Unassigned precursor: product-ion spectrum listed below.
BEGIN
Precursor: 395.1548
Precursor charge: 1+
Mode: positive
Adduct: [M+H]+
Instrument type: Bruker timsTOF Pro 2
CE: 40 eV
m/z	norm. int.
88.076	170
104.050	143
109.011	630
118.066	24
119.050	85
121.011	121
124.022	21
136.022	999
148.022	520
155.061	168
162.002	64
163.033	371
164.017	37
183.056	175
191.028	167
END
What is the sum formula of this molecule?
C21H22N4O2S
Predicted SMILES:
Cc1ccc(-c2nc(C#N)c(NCC(c3cccs3)N3CCOCC3)o2)cc1
